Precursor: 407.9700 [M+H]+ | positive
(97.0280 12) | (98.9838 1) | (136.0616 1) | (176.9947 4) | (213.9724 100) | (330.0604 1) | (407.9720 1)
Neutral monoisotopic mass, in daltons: 406.9630
What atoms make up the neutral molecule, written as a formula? C10H11BrN5O6P
Give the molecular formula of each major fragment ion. 213.9724 C5H5BrN5+; 176.9947 C5H6O5P+; 97.0280 C5H5O2+
Give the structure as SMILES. Nc1ncnc2c1nc(Br)n2C1OC2COP(=O)(O)OC2C1O
Compound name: 8-Br-cAMP
Instrument: Orbitrap ID-X
CE: NCE 30%
